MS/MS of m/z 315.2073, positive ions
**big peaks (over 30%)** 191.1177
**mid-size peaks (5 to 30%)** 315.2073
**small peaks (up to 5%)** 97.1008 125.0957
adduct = [M+H]+
candidate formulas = C12H26N8S (-0.3 ppm), C11H28ClFN6O (+1.0 ppm), C14H29F3N2S (-1.1 ppm), C19H26N2O2 (+1.9 ppm), C9H24F2N8O2 (+3.2 ppm); 12 CHNOPSFCl formulas within 5 ppm
formula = C19H26N2O2
precursor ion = C19H27N2O2+
fragments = 191.1177 C11H15N2O+, 97.1008 C7H13+
smiles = O=C(CC1CCCCC1)NCC1CC(=O)N(c2ccccc2)C1
instrument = Orbitrap ID-X
collision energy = NCE 20%
